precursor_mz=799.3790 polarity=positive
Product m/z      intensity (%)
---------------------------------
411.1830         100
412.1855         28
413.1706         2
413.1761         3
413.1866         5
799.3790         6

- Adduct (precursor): [2M+Na]+
- Monoisotopic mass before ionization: 388.1933
- Best-fit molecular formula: C20H28N4O2S
- Precursor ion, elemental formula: C40H56N8NaO4S2+
- Instrument: Bruker timsTOF Pro 2
- CE: 20 eV
- Collision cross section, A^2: 287.8
